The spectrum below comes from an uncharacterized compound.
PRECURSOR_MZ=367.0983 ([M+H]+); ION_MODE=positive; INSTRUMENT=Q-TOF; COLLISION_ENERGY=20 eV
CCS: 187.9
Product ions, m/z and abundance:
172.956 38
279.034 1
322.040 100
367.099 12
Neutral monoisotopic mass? 366.0902
Neutral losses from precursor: C2H7N (dimethylamine or ethylamine) to 322.040
Composition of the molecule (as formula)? C18H20Cl2N2O2
Substructure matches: amide; methoxy; tertiary amine; benzene ring; aryl chloride
Tentative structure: COc1cccc(C(CNC(=O)c2cc(Cl)ccc2Cl)N(C)C)c1
